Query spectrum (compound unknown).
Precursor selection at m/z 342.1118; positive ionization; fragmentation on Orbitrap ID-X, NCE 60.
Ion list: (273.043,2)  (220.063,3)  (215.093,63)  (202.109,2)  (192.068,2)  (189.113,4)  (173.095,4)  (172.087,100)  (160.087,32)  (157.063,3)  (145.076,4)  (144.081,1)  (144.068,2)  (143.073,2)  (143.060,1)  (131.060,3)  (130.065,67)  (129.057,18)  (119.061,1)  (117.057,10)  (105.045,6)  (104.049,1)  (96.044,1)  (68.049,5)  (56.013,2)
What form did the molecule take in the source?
[M+H]+
Exact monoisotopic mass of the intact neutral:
341.1043
Composition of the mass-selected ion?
C17H17ClN5O+
Write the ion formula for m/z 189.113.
C10H13N4+
Interpret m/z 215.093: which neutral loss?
C6H6ClN
Give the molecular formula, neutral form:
C17H16ClN5O
Rings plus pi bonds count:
12
Write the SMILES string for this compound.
Cn1nc(-c2ccccn2)cc1CNC(=O)Nc1ccccc1Cl
